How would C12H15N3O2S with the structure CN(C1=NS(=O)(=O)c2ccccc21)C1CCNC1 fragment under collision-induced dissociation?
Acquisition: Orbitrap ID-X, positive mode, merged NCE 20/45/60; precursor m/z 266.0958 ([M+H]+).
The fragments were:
Big peaks:
266.0959 [C12H16N3O2S+]
Mid-size peaks:
70.0649 [C4H8N+], 197.0379 [C8H9N2O2S+], 205.0432 [C10H9N2OS+], 223.0538 [C10H11N2O2S+], 235.0538 [C11H11N2O2S+]
Small peaks:
69.0445 [C3H5N2+], 237.0695 [C11H13N2O2S+]
